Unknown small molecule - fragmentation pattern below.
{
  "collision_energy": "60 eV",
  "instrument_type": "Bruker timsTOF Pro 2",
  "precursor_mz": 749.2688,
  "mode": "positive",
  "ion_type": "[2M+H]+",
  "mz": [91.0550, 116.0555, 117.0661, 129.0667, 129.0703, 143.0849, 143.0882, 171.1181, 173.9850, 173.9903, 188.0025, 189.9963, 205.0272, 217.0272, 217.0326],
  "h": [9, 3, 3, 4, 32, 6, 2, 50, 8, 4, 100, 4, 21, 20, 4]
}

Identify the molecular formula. C19H22N2O4S. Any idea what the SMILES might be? c1cccc(C23CCCCC2CN3C(=O)c2ccc(S(=O)(=O)NC)o2)c1.
